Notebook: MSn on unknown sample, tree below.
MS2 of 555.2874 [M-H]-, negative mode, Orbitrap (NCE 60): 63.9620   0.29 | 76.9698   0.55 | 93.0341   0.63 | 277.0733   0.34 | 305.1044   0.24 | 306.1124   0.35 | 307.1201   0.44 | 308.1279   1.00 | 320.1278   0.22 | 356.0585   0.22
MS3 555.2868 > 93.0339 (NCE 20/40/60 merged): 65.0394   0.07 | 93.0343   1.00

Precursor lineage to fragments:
C31H43N2O5S- -(C25H38N2O4S)-> C6H5O-
1. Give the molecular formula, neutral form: C31H44N2O5S
2. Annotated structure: CCCCc1oc2ccc(NS(C)(=O)=O)cc2c1C(=O)c1ccc(OCCCN(CCCC)CCCC)cc1
3. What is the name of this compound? Dronedarone
